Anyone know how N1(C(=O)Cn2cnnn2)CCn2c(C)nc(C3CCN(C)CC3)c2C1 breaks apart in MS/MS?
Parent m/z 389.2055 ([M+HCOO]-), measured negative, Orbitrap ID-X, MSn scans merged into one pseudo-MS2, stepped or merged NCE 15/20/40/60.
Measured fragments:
≤ 5 %: 42.035,231.162,233.176,315.194
5–30 %: 44.998,55.030,124.051,152.057,178.135
> 30 %: 97.040,127.026,343.200
